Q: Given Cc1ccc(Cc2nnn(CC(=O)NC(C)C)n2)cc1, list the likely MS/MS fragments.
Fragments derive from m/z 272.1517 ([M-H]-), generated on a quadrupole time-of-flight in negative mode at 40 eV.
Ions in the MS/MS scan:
130.067 (100), 146.074 (23), 113.072 (18), 146.083 (18), 173.083 (9)
CCS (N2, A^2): 167.8
